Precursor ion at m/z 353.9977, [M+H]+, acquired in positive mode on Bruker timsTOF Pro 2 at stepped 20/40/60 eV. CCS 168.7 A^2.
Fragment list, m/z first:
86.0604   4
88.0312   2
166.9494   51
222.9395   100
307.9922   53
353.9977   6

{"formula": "C14H12BrNO5", "smiles": "O=C(O)C1COCCN1C(=O)c1cc2cccc(Br)c2o1"}
